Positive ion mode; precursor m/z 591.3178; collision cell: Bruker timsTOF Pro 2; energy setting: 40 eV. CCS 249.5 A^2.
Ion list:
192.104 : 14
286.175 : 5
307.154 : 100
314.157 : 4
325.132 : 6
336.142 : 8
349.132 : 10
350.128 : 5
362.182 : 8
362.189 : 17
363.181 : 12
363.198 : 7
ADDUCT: [2M+Na]+
FORMULA: C16H20N4O
